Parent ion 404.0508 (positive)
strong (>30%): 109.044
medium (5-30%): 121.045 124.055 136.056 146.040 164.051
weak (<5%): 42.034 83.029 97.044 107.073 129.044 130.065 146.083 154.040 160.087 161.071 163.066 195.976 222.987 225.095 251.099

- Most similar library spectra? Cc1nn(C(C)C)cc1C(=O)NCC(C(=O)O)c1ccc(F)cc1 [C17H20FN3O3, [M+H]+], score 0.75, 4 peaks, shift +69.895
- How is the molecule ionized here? [M+H]+
- Neutral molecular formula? C17H15BrFN5O
- Fragmentation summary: 109.044 C7H6F+
- rdbe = 12
- Translate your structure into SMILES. Cc1ccc(NC(=O)c2nnn(Cc3ccc(F)cc3)c2N)c(Br)c1
- Instrument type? Orbitrap ID-X
- Which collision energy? NCE 60
